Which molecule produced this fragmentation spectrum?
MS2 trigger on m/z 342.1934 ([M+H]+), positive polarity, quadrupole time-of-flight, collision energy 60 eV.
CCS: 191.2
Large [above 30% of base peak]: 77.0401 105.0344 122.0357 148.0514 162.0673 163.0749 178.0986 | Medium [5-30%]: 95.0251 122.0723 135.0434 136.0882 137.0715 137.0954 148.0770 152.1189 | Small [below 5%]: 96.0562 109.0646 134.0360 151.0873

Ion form [M+H]+; neutral M computed as 342.1934 - 1.0073 = 341.1861.
Mass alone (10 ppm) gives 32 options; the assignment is C18H23N5O2, error +2.8 ppm, RDBE 10.
Identify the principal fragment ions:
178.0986 C9H12N3O+, loss of C9H12N2O
162.0673 C8H8N3O+, loss of C10H16N2O
148.0770 C9H10NO+, loss of C9H14N4O
148.0514 C7H6N3O+, loss of C11H18N2O
122.0357 C5H4N3O+, loss of C13H20N2O
105.0344 C7H5O+, loss of C11H19N5O; benzoyl
77.0401 C6H5+, loss of C12H19N5O2; phenyl
Name: N-(2-{[(2-tert-butylpyrimidin-5-yl)carbamoyl]amino}ethyl)benzamide; Formula: C18H23N5O2; SMILES: CC(C)(C)c1ncc(NC(=O)NCCNC(=O)c2ccccc2)cn1
